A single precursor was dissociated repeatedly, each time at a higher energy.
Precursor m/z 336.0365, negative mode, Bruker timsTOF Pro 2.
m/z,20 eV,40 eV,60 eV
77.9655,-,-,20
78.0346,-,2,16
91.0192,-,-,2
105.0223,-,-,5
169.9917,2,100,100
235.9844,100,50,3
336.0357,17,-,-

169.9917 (C6H4NO3S-) becomes the base peak at high energy, while 235.9844 (C7H4F2NO4S-) holds that role at low energy.
Adduct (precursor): [M-H]-. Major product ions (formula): 235.9844 C7H4F2NO4S-, 169.9917 C6H4NO3S-, 78.0346 C5H4N-, 77.9655 NO2S-. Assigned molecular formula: C12H13F2NO6S. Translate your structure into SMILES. CC(C)(CC(=O)O)NS(=O)(=O)c1ccc2c(c1)OC(F)(F)O2.
